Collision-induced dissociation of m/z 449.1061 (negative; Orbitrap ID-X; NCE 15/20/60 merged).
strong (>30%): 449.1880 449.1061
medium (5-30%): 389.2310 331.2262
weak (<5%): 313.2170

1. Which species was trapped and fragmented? [M+Cl]-
2. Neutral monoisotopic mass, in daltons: 414.1378
3. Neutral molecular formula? C17H20F6N2O3
